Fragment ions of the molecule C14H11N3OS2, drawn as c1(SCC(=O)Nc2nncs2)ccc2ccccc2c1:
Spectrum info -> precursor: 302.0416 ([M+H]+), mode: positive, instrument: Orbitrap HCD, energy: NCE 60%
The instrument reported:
strong (>30%): 102.012
medium (5-30%): 44.979 62.018 173.042
weak (<5%): 43.029 46.995 59.990 129.070
